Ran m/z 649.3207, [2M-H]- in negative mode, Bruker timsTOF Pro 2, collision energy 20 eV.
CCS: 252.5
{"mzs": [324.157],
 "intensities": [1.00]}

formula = C15H23N3O5
precursor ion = C30H45N6O10-
fragments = 324.157 C15H22N3O5-
